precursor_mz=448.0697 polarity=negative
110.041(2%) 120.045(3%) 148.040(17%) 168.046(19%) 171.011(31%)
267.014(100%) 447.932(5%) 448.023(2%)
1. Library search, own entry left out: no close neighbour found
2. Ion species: [M-H]-
3. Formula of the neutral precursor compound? C21H20FNO5S2
4. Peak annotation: 171.011 C7H7O3S-
5. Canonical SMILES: COc1ccc(S(=O)(=O)C(CNC(=O)COc2ccccc2F)c2cccs2)cc1
6. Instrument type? Orbitrap ID-X
7. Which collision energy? 20% (normalized)
